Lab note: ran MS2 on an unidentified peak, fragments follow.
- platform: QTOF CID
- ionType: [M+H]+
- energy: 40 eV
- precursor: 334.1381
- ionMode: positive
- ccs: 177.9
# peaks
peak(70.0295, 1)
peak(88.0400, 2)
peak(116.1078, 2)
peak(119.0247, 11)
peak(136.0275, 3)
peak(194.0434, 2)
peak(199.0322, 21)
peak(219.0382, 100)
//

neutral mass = 333.1300
formula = C14H18F3N3O3
groups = urea; pyridine; morpholine; trifluoromethyl
smiles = N(C(=O)N1CCOCC1CC)c1ccnc(OCC(F)(F)F)c1
